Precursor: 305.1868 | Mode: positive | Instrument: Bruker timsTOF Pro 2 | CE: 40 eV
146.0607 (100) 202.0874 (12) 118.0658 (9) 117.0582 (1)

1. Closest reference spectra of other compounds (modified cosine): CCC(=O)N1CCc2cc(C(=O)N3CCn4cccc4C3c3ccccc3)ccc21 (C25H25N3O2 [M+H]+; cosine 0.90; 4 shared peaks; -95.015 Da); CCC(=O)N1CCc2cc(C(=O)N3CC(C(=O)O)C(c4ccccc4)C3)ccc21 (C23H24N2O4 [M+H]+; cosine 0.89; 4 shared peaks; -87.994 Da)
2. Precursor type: [M+H]+
3. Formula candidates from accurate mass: C14H25FN2O4 (-1.0 ppm), C17H24N2O3 (+2.7 ppm), C16H29ClO3 (-3.3 ppm), C12H24F4N2O2 (+7.0 ppm), C12H22F2N6O (-9.2 ppm); 16 CHNOPSFCl formulas within 10 ppm
4. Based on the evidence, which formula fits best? C17H24N2O3
5. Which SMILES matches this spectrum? CCC(=O)N1CCc2cc(C(=O)NC(CC)COC)ccc21
6. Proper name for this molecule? N-(1-methoxybutan-2-yl)-1-propanoyl-2,3-dihydro-1H-indole-5-carboxamide
